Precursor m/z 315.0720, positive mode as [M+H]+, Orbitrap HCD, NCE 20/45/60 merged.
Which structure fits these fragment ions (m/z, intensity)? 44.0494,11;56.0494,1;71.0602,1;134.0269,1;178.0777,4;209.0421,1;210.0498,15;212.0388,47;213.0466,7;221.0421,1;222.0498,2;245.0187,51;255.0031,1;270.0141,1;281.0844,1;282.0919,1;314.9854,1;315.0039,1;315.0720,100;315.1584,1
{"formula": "C17H15ClN2S", "precursor_ion": "C17H16ClN2S+", "smiles": "Clc1ccc2c(c1)C(C1=NCCN1)c1ccccc1CS2"}
